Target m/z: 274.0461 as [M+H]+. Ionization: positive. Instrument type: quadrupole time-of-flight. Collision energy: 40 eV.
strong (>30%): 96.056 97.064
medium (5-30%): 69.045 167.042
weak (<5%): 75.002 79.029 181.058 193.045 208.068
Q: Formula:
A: C10H9F2N3O2S
Q: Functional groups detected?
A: aniline nitrogen, sulfonamide, benzene ring, pyrazole, aryl fluoride
Q: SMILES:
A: Cn1ccc(NS(=O)(=O)c2ccc(F)cc2F)n1
